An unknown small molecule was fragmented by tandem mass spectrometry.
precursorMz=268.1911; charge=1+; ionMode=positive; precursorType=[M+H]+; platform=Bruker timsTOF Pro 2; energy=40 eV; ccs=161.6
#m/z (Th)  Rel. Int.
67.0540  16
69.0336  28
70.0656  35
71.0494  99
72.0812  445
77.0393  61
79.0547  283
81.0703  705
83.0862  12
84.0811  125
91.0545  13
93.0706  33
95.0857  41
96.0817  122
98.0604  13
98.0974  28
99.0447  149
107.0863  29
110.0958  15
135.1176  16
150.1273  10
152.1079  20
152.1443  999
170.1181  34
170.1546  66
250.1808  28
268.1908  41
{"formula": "C15H25NO3", "groups": "amide, morpholine", "smiles": "CC1(C)CN(C(=O)C2CCOC2)CC2(CCCC2)O1"}
